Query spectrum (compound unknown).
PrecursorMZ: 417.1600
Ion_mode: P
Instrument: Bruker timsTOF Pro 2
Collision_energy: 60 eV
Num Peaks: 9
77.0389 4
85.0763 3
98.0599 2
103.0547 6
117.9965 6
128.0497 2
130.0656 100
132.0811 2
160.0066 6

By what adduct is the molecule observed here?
[M+H]+
Composition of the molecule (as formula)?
C20H24N4O4S
Compound:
1-{4-[(3,5-dimethyl-1,2-oxazol-4-yl)sulfonyl]piperazin-1-yl}-3-(1H-indol-1-yl)propan-1-one
What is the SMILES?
Cc1noc(C)c1S(=O)(=O)N1CCN(C(=O)CCn2ccc3ccccc32)CC1
